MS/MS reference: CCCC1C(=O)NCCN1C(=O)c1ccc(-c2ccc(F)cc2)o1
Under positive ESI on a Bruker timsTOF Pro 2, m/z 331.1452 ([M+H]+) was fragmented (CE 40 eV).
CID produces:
133.0453 | 0.308
189.0352 | 1.000
232.0773 | 0.827
CCS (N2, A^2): 181.0
